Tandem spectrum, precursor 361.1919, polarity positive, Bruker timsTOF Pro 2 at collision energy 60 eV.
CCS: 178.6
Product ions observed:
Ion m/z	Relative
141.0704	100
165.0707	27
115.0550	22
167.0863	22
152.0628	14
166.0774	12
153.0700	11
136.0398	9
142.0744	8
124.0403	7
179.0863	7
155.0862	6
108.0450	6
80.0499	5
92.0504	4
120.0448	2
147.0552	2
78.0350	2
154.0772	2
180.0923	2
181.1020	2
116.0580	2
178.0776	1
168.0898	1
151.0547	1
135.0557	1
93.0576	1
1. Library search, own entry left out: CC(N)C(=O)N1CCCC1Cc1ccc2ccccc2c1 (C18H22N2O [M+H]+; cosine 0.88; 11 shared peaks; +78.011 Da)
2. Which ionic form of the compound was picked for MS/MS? [M+H]+
3. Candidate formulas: C16H24N8S (+0.4 ppm), C23H24N2O2 (+2.3 ppm), C14H31Cl2FN4O (-3.5 ppm); 57 CHNOPSFCl formulas within 10 ppm
4. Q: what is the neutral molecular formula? C23H24N2O2
5. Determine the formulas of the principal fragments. 179.0863 C14H11+; 167.0863 C13H11+; 165.0707 C13H9+; 153.0700 C12H9+; 152.0628 C12H8+; 141.0704 C11H9+; 136.0398 C7H6NO2+; 124.0403 C6H6NO2+
6. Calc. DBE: 13
7. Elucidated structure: CC1(Cc2cccc3ccccc23)CCCN1Cc1ncccc1C(=O)O
